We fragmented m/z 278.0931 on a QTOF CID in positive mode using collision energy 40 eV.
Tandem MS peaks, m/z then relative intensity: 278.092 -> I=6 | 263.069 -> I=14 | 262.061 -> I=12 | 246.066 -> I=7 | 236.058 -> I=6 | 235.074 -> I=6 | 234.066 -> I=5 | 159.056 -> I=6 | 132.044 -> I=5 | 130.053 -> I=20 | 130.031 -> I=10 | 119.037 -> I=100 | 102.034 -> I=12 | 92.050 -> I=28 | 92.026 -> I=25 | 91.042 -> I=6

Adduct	[M+H]+
Fragments	263.069 C15H9N3O2+; 130.053 C8H6N2+; 119.037 C7H5NO+; 102.034 C7H4N+; 92.050 C6H6N+
Formula	C16H11N3O2
Groups	methoxy, nitrile, benzene ring, pyrimidine
Smiles	COc1cc(C#N)ccc1Oc1ncnc2ccccc12
Name	3-methoxy-4-(quinazolin-4-yloxy)benzonitrile
